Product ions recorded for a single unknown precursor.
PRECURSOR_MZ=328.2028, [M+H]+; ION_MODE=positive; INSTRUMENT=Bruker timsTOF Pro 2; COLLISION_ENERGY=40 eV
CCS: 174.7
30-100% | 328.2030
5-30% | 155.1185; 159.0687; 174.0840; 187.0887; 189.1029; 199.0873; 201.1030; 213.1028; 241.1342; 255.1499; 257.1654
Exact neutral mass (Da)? 327.1947. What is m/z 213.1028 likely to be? C13H13N2O+. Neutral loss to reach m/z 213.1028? C6H13NO. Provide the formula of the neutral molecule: C19H25N3O2. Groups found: amide; methoxy; aniline nitrogen; benzene ring; pyridine; piperidine. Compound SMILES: COc1cccc2c(N3CCCC(CCC(N)=O)C3)c(C)cnc12.
